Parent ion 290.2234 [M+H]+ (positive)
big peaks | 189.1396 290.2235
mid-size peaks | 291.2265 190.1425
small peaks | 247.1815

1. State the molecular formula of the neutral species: C17H27N3O
2. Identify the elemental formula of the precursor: C17H28N3O+
3. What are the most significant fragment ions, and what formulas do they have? 189.1396 C12H17N2+
4. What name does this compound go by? N-(butan-2-yl)-2-{4-[(pyridin-3-yl)methyl]piperidin-1-yl}acetamide
5. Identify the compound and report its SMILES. CCC(C)NC(=O)CN1CCC(Cc2cccnc2)CC1
6. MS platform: Bruker timsTOF Pro 2
7. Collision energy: 20 eV
8. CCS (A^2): 181.2
